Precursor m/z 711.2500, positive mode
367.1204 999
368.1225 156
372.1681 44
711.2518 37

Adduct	[2M+Na]+
Formula	C17H20N4O2S
Instrument	Bruker timsTOF Pro 2
Collision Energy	20 eV
Ccs	252.5
